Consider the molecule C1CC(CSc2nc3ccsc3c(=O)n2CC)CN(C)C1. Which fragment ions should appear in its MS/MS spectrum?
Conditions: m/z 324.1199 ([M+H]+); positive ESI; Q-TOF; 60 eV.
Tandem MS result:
	112.1131 999 [C7H14N+]
	84.0820 161 [C5H10N+]
	97.0893 131 [C6H11N+]
	96.0817 107 [C6H10N+]
	110.0978 90 [C7H12N+]
	144.0844 85 [C7H14NS+]
	82.0667 75 [C5H8N+]
	153.0113 49 [C6H5N2OS+]
	79.0547 46 [C6H7+]
	113.0432 40 [C6H9S+]
	150.9968 40 [C6H3N2OS+]
	138.0026 26
CCS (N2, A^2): 170.9
